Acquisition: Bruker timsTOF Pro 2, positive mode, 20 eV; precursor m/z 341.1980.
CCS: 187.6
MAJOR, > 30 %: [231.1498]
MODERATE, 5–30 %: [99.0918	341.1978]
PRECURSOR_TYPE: [M+H]+. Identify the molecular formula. C19H24N4O2. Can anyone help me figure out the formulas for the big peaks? 231.1498 C14H19N2O+, 99.0918 C5H11N2+. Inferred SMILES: Cc1ccccc1CC(=O)N1CCN(Cc2nc(C3CC3)no2)CC1.
